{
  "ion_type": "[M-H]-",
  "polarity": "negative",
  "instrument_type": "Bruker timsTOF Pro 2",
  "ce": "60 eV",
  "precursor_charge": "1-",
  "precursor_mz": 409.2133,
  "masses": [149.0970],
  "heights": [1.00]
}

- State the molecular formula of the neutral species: C24H30N2O4
- Identify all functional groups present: amide; alcohol; benzene ring; piperidine
- Propose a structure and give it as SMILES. Cc1ccc(C(C)C)c(OCC(=O)Nc2cccc(C(=O)N3CCCC(O)C3)c2)c1
